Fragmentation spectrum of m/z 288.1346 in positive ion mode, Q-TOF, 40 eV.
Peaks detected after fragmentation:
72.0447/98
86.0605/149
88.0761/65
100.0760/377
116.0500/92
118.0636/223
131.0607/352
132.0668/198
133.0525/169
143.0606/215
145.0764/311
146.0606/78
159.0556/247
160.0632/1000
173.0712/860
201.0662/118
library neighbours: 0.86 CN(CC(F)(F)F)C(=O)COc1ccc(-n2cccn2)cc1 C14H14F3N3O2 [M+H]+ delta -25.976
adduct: [M+H]+
formula: C15H17N3O3
diagnostic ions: 100.0760 = methylene-morpholinium
rdbe: 9
smiles: O=C(COc1ccc(-n2cccn2)cc1)N1CCOCC1
name: 1-(morpholin-4-yl)-2-[4-(1H-pyrazol-1-yl)phenoxy]ethan-1-one
